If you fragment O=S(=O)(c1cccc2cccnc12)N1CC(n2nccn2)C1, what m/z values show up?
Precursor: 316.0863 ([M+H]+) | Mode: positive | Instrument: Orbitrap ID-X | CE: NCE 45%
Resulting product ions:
peak_mz: 128.049 129.057 146.060 156.055 192.011 194.027 210.022 316.087
Relative intensity: 1000 46 396 24 412 35 110 24
annotation: - [C9H7N+] - - [C9H6NO2S+] [C9H8NO2S+] - [C14H14N5O2S+]
